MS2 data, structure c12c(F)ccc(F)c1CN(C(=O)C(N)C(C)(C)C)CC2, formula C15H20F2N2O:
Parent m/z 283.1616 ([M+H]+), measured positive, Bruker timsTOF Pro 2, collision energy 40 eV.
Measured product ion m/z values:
86.0976:100 170.0785:72 69.0713:5 150.0718:3 153.0517:2 135.0483:2
